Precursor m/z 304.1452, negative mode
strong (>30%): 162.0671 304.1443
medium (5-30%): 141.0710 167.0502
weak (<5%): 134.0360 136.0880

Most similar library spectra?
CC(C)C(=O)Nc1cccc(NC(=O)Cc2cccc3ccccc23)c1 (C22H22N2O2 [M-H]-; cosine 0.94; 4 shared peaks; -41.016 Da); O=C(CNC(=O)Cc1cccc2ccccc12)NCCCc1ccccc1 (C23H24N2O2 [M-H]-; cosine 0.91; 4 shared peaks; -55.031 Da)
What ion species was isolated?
[M-H]-
Formulas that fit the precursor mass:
C19H19N3O (-1.1 ppm), C14H19F4N3 (+3.2 ppm), C12H16FN9 (+4.0 ppm); 10 CHNOPSFCl formulas within 5 ppm
Identify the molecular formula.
C19H19N3O
Which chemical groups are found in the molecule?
amide, benzene ring, pyrazole
Translate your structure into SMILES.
O=C(Cc1ccc2ccccc2c1)Nc1cc(C2CCC2)[nH]n1
Identity:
CDK5 inhibitor 20-223
MS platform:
Orbitrap ID-X
CE:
20% (normalized)
